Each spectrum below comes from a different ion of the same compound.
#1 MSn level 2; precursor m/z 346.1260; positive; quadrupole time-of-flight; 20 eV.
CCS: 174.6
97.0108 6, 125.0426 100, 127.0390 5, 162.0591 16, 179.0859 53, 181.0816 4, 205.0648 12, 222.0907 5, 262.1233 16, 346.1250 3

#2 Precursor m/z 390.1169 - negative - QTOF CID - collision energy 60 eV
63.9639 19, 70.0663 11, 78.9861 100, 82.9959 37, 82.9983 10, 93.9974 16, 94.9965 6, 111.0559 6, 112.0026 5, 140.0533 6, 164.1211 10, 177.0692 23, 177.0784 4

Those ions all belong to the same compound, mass 345.1187 from 346.1260 as [M+H]+, 345.1187 from 390.1169 as [M+HCOO]-.
Q: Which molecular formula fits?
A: C14H23N3O3S2
Q: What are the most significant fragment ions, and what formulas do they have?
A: from the [M+HCOO]- precursor, 177.0692 C6H13N2O2S-; 93.9974 CH4NO2S-; 82.9959 C4H3S-; 78.9861 CH3O2S-; 63.9639 O2S-
Q: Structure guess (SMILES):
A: N(C(=O)NC(CC)c1cccs1)C1CCN(S(C)(=O)=O)CC1
